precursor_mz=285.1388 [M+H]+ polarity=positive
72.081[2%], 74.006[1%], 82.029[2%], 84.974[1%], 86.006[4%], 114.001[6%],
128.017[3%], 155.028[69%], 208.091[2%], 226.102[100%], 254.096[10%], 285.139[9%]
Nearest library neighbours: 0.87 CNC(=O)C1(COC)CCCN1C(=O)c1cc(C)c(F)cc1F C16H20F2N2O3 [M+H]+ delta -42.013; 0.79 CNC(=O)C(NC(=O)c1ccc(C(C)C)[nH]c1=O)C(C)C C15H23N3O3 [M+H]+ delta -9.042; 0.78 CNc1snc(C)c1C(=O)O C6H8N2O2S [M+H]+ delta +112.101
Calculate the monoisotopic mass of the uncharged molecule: 284.1307
Neutral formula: C12H20N4O2S
What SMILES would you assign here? Cc1nsc(NC)c1C(=O)NC(C(=O)NC)C(C)C
Which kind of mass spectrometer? Bruker timsTOF Pro 2
Energy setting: stepped 20/40/60 eV
Collision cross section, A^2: 166.9
